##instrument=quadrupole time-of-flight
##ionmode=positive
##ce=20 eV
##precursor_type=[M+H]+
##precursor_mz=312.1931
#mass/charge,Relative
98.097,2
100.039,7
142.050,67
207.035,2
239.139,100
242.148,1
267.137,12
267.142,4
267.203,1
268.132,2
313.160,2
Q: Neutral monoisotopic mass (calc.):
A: 311.1845
Q: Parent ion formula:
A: C15H26N3O4+
Q: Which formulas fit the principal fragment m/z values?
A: 267.137 C13H19N2O4+; 239.139 C12H19N2O3+; 142.050 C6H8NO3+
Q: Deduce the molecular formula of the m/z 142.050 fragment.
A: C6H8NO3+
Q: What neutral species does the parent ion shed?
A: C2H7N (dimethylamine or ethylamine) to 267.137
Q: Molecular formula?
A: C15H25N3O4
Q: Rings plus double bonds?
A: 5
Q: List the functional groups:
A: amide, carbamate
Q: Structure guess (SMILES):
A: CCNC(=O)C1(NC(=O)CCN2CCOC2=O)CCCCC1
